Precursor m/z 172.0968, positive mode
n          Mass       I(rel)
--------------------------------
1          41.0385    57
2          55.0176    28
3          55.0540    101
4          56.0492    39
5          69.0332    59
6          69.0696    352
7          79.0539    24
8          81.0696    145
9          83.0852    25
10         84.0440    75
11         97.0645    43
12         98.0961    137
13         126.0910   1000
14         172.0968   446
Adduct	[M+H]+
Formula	C8H13NO3
Fragments	126.0910 C7H12NO+; 98.0961 C6H12N+; 81.0696 C6H9+; 69.0696 C5H9+; 55.0540 C4H7+
Smiles	C(C)(C)C1(C(=O)O)CNC(=O)C1
Instrument	Orbitrap ID-X, MSn scans merged into one pseudo-MS2
Collision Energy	stepped or merged NCE 20/30/40/60
